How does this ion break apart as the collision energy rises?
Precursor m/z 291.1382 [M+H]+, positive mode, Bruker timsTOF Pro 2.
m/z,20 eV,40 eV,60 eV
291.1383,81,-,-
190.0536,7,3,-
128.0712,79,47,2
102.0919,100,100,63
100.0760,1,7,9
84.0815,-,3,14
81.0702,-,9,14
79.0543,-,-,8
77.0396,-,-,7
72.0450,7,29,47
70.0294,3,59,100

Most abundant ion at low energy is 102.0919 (C5H12NO+); at high energy it is 70.0294 (C3H4NO+).
fragments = 128.0712 C6H10NO2+; 102.0919 C5H12NO+; 84.0815 C5H10N+; 81.0702 C6H9+; 72.0450 C3H6NO+; 70.0294 C3H4NO+
formula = C12H22N2O4S
smiles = CC1COCCN1C(=O)NCC1CCCCS1(=O)=O
